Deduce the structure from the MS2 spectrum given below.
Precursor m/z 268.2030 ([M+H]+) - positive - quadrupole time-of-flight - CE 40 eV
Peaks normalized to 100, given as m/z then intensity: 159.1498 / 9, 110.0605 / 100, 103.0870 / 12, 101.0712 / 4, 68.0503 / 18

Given [M+H]+, one obtains M = 268.2030 - 1.0073 = 267.1957 Da.
6 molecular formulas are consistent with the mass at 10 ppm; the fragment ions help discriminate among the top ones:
C11H26FN3O3 -0.4 ppm, 15%
C7H25N9S +1.3 ppm, 0%
C14H25N3O2 +3.9 ppm, 87%
C7H22FN9O +9.7 ppm, 12%
C14H25N3O2 accounts for the largest share of fragment intensity and is selected (+3.9 ppm, RDBE 4).
My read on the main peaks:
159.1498 C8H19N2O+, loss of C6H7NO
110.0605 C6H8NO+, loss of C8H18N2O
103.0870 C4H11N2O+, loss of C10H15NO
101.0712 C4H9N2O+, loss of C10H17NO
68.0503 C4H6N+, loss of C10H20N2O2
This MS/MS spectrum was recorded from CCN(CC(=O)NC(C)(C)C)Cc1c(C)noc1C, which has the formula C14H25N3O2.
